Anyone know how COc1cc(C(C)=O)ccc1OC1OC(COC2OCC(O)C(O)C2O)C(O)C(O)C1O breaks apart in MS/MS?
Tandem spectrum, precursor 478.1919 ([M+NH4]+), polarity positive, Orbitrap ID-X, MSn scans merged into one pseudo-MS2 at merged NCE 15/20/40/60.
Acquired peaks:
Abundant [> 30 %] | 43.018, 167.070
Less abundant [5–30 %] | 125.060
Low abundance [≤ 5 %] | 85.028, 110.036, 329.125
